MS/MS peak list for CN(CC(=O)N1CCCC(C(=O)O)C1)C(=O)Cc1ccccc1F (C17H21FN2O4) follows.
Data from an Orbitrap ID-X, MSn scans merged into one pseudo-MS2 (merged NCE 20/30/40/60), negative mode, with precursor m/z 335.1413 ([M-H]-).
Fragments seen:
Big peaks [over 30%]	199.1087 [C9H15N2O3-], 155.1189 [C8H15N2O-], 128.0717 [C6H10NO2-], 87.0563 [C3H7N2O-]
Mid-size peaks [5 to 30%]	335.1403 [C17H20FN2O4-], 109.0459 [C7H6F-], 41.9984 [CNO-]
